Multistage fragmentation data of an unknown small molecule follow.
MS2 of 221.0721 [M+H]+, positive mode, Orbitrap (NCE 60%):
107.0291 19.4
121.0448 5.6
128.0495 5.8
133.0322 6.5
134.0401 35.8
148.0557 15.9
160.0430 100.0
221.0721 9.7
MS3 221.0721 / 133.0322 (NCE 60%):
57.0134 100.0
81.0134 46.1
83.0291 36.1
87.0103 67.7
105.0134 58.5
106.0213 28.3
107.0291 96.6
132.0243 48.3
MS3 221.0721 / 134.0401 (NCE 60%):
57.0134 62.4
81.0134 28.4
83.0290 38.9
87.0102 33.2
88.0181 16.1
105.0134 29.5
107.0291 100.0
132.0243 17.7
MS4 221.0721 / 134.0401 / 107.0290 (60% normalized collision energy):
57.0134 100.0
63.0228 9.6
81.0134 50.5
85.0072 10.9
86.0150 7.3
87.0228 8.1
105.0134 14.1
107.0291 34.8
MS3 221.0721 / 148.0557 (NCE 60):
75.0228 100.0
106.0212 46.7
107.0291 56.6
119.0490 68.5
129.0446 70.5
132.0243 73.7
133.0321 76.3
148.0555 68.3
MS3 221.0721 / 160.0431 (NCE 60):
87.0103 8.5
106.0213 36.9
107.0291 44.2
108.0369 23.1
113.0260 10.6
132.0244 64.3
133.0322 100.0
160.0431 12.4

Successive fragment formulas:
C11H10FN2O2+, minus C2H5O2 gives C9H5FN2+
formula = C11H9FN2O2
smiles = C(=O)(O)c1cc(C)n(-c2ccc(F)cc2)n1
